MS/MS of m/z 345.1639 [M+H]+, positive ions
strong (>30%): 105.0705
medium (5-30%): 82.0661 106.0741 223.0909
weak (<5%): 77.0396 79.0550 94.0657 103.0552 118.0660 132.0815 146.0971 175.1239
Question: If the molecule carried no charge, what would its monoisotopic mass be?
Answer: 344.1558
Question: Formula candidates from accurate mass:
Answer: C14H27F3N2S2 (-0.4 ppm), C11H26ClFN6OS (+1.4 ppm), C19H24N2O2S (+2.3 ppm), C11H23ClF2N6O2 (+7.9 ppm); 64 CHNOPSFCl formulas within 10 ppm
Question: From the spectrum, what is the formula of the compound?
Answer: C19H24N2O2S
Question: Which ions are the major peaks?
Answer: 223.0909 C11H15N2OS+; 105.0705 C8H9+; 103.0552 C8H7+; 82.0661 C5H8N+; 77.0396 C6H5+
Question: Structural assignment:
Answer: Cc1ccccc1CS(=O)(=O)N1CCC(Cc2cccnc2)CC1
Question: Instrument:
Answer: Bruker timsTOF Pro 2
Question: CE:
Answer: 40 eV
Question: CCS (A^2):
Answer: 179.5
